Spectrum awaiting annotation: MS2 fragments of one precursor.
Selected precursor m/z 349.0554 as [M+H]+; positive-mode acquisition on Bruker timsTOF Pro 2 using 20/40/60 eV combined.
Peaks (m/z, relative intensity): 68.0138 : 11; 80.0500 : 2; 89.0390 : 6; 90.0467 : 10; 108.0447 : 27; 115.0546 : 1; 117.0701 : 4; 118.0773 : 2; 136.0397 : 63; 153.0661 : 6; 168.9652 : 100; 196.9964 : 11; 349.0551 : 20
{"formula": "C16H17BrN2O2", "smiles": "CC(Cc1ccccc1Br)NC(=O)c1conc1C1CC1"}
